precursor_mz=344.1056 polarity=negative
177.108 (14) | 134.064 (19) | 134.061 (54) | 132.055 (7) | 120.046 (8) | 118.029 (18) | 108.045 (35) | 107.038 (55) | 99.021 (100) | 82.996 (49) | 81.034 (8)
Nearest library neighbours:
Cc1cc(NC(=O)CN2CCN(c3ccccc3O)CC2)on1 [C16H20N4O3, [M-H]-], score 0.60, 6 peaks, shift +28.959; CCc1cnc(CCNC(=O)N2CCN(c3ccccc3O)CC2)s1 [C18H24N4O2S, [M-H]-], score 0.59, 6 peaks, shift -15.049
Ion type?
[M-H]-
Anyone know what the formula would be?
C17H19N3O3S
Product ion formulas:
134.061 C8H8NO-; 108.045 C6H6NO-; 107.038 C6H5NO-; 99.021 C3H3N2O2-; 82.996 C4H3S-
Suggested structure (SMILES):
O=C(NCC(=O)N1CCN(c2ccccc2O)CC1)c1cccs1
Compound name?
N-{2-[4-(2-hydroxyphenyl)piperazin-1-yl]-2-oxoethyl}thiophene-2-carboxamide
MS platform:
Bruker timsTOF Pro 2
Energy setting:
60 eV
Collision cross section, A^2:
177.1
